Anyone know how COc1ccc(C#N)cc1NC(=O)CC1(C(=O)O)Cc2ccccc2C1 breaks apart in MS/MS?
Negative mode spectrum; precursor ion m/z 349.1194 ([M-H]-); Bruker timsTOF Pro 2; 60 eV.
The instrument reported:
132.0326 100
159.0197 9
157.0653 6
105.0213 4
156.0586 4
115.0551 2
129.0707 2
CCS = 196.0
